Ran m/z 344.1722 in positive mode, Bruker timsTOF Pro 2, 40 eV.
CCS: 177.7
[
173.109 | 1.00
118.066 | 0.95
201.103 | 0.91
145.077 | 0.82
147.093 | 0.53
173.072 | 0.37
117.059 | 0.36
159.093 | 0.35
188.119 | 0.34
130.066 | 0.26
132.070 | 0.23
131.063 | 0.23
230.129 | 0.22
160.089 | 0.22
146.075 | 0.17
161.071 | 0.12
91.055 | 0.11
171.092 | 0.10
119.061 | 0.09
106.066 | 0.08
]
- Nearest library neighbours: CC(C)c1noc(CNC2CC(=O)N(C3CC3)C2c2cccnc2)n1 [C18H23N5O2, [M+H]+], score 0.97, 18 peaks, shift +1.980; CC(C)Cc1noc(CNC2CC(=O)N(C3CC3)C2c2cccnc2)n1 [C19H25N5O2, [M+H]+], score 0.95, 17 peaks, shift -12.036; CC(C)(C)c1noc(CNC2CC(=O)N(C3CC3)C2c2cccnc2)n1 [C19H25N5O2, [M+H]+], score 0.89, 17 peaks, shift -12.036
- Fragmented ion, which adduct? [M+H]+
- If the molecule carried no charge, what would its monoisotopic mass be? 343.1644
- Chemical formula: C17H21N5O3
- SMILES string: COCc1noc(CNC2CC(=O)N(C3CC3)C2c2cccnc2)n1
